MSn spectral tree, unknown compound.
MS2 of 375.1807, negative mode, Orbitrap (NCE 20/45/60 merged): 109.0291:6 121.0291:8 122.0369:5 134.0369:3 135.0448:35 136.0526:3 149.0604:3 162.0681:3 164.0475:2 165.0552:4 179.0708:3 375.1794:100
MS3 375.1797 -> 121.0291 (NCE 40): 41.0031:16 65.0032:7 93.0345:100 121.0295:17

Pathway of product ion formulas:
C21H27O6- -(C14H22O4)-> C7H5O2-
ADDUCT	[M-H]-
FORMULA	C21H28O6
SMILES	COc1cc(CCC(O)CC(O)CCc2ccc(O)c(OC)c2)ccc1O
NAME	1,7-bis(4-hydroxy-3-methoxyphenyl)heptane-3,5-diol
